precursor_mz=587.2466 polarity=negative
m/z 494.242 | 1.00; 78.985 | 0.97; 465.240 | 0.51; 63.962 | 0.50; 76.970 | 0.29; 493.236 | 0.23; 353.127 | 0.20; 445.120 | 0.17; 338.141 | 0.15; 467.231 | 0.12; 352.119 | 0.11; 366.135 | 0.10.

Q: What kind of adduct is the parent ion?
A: [M-H]-
Q: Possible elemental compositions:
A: C35H41Cl2F3 (+0.2 ppm), C28H37FN6O5S (+1.5 ppm), C31H33F5N4O2 (+2.6 ppm); 277 CHNOPSFCl formulas within 5 ppm
Q: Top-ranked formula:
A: C28H37FN6O5S
Q: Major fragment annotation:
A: 78.985 CH3O2S-; 76.970 CHO2S-; 63.962 O2S-
Q: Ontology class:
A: Organoheterocyclic compounds > Diazines > Pyrimidines and pyrimidine derivatives
Q: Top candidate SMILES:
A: COc1ncc(-c2nc(N3CCOCC3)nc3c(CN4CCC(C(C)(C)O)CC4)cc(F)cc23)cc1NS(C)(=O)=O
Q: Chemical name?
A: linperlisib
Q: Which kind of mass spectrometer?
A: Orbitrap ID-X
Q: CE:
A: 60% (normalized)
